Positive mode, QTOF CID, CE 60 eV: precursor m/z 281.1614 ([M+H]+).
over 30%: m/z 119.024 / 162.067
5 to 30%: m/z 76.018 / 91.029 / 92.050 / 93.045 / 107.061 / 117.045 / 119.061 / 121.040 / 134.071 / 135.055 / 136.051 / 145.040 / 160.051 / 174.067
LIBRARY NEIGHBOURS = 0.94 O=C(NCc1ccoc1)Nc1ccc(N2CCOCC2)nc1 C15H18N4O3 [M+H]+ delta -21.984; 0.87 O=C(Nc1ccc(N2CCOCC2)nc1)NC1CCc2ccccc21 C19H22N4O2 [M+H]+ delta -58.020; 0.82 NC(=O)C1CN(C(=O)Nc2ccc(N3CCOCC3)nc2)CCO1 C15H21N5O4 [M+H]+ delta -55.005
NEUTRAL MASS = 280.1535
CANDIDATE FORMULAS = C10H21FN4O4 (-2.0 ppm), C13H20N4O3 (+2.1 ppm), C8H21ClN8O (+5.1 ppm), C13H20F4N2 (-7.6 ppm), C10H24N4O3S (-10.0 ppm); 12 CHNOPSFCl formulas within 10 ppm
FORMULA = C13H20N4O3
GROUPS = alcohol, urea, pyridine, morpholine
SMILES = CC(O)CNC(=O)Nc1ccc(N2CCOCC2)nc1
